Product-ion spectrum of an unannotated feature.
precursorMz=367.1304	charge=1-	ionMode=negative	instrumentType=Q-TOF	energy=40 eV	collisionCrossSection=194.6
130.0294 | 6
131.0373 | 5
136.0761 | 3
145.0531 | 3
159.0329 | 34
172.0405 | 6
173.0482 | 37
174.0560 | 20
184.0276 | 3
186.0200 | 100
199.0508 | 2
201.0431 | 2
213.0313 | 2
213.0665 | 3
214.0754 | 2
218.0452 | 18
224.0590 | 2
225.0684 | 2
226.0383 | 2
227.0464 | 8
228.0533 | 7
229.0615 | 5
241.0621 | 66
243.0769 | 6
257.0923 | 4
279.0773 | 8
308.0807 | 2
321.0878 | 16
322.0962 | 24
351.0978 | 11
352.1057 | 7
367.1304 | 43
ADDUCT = [M-H]-
FORMULA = C20H20N2O5
SMILES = COc1ccc2c(O)c(C(=O)N3CCOC(c4ccc(C)o4)C3)cnc2c1
NAME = 7-methoxy-3-[2-(5-methylfuran-2-yl)morpholine-4-carbonyl]quinolin-4-ol
